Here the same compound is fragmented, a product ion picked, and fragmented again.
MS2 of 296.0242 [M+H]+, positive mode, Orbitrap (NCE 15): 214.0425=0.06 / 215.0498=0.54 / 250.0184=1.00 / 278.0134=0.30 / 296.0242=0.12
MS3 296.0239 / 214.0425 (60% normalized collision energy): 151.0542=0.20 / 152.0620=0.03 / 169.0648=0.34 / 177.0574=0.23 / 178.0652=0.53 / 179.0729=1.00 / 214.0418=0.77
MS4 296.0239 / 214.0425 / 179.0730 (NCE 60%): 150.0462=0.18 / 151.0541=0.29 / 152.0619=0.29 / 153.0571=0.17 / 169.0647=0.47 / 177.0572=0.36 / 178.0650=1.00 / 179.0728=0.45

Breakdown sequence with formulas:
C14H12Cl2NO2+, minus CH3ClO2 gives C13H9ClN+, minus Cl gives C13H9N+
Q: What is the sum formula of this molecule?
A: C14H11Cl2NO2
Q: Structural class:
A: Benzenoids > Benzene and substituted derivatives > Halobenzenes
Q: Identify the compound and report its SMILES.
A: C(=O)(O)Cc1ccccc1Nc1c(Cl)cccc1Cl
Q: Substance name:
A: diclofenac
